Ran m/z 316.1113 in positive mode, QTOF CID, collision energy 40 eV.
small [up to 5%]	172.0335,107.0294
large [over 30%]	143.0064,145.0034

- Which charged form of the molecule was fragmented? [M+H]+
- Calculate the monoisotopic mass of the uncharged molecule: 315.1037
- Provide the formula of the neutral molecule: C15H19ClFNO3
- Putative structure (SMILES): O=C(O)C(CNCc1ccc(Cl)cc1F)C1CCOCC1
- Compound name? 3-{[(4-chloro-2-fluorophenyl)methyl]amino}-2-(oxan-4-yl)propanoic acid
